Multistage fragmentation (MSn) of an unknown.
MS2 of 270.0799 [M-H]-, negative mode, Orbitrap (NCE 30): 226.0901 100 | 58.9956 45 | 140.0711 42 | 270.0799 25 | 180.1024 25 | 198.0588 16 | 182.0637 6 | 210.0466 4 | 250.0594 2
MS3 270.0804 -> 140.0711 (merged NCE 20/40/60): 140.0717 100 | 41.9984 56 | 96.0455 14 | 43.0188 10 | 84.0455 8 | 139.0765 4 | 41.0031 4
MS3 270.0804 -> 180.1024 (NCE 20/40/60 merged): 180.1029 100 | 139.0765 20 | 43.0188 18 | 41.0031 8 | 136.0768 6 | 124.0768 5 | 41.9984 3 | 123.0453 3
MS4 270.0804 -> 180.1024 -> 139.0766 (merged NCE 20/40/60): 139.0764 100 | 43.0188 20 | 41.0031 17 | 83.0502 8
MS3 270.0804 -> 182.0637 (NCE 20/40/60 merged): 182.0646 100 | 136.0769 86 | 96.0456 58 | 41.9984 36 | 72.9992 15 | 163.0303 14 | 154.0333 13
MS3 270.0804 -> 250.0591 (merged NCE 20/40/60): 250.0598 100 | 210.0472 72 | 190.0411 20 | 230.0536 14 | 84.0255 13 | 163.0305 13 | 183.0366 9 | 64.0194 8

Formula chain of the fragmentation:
C12H16NO4S- -(C5H6O2S)-> C7H10NO2-
C12H16NO4S- -(C2H2O2S)-> C10H14NO2- -(C2H3N)-> C8H11O2-
C12H16NO4S- -(C3H4O3)-> C9H12NOS-
Empirical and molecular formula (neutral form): C12H17NO4S
Molecular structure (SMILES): O=C(O)C1CC(NC(=O)C2CC3CCC2O3)CS1
